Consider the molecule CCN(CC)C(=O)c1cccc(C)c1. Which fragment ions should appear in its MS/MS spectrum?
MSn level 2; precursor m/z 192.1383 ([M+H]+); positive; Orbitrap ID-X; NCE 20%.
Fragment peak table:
# strong
119.049 [C8H7O+]	192.138 [C12H18NO+]
# medium
100.075 [C5H10NO+]
# weak
72.044 [C3H6NO+]	114.091
